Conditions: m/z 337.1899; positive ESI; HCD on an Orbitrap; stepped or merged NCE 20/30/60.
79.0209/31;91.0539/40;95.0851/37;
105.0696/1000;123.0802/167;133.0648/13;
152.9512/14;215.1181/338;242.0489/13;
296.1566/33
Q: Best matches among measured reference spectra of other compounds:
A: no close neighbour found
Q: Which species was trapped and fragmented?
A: [M+H-H2O]+
Q: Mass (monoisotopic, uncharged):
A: 354.1943
Q: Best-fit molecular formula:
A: C21H26N2O3
Q: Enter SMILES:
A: C(=O)(CC1(O)CCCCC1)Nc1cccn(Cc2ccc(C)cc2)c1=O
